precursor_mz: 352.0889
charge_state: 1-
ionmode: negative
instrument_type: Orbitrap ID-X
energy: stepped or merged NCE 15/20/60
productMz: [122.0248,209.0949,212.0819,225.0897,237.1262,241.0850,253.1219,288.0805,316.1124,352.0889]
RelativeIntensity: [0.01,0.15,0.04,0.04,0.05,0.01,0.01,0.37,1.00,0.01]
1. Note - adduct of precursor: [M+Cl]-
2. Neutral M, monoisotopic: 317.1198
3. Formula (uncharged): C16H19N3O2S
4. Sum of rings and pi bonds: 9
5. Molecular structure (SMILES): Cc1nc(Nc2ccc(S(C)(=O)=O)cc2)cc(C2CCC2)n1
6. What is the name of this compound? 6-cyclobutyl-N-(4-methanesulfonylphenyl)-2-methylpyrimidin-4-amine
